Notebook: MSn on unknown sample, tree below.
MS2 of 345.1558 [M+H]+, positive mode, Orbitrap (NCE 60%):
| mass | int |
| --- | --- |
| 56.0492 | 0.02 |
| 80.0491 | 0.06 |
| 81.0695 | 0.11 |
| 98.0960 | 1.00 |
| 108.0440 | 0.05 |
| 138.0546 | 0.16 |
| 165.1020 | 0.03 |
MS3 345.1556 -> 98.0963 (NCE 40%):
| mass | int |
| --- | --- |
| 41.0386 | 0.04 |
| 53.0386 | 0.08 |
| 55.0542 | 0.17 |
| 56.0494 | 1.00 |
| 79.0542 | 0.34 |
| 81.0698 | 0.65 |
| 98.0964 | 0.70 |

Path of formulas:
C17H21N4O4+ -(C11H9N3O4)-> C6H12N+
formula	C17H20N4O4
smiles	Cc1noc(C2(NC(=O)Nc3ccc4c(c3)OCO4)CCCCC2)n1
